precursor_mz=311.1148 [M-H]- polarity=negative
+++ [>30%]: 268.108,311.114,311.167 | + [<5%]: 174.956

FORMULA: C16H16N4O3
SMILES: c1cc(C(=O)Nc2ccc(NC(C)=O)cc2)ccc1NC(N)=O
INSTRUMENT: Orbitrap ID-X
COLLISION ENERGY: NCE 20
